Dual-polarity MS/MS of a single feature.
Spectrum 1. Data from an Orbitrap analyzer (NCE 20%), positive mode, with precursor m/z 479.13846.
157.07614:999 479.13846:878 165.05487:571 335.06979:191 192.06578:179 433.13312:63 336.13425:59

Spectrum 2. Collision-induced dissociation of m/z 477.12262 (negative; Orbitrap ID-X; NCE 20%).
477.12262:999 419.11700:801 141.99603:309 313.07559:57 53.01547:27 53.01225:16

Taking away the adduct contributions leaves 478.1312 from 479.13846 as [M+H]+; 478.1299 from 477.12262 as [M-H]-.
Q: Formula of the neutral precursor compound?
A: C24H22N4O5S
Q: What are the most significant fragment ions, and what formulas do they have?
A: from the [M+H]+ precursor, 433.13312 C23H21N4O3S+; 335.06979 C15H15N2O5S+; 192.06578 C10H10NO3+; 165.05487 C9H9O3+; 157.07614 C10H9N2+
Q: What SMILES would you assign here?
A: O=C(O)COc1cccc(CN(Cc2ccc(-n3cccn3)cc2)S(=O)(=O)c2cccnc2)c1
Q: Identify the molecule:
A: Taprenepag
